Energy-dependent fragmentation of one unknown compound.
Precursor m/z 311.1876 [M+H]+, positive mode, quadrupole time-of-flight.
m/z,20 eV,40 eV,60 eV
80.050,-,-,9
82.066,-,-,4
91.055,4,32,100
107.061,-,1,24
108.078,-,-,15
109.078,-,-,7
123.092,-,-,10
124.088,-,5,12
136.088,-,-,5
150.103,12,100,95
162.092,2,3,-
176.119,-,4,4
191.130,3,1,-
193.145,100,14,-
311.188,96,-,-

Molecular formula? C18H22N4O. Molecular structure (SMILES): C#CCCC1(CCC(=O)NC(c2ccccn2)C2CCC2)N=N1.
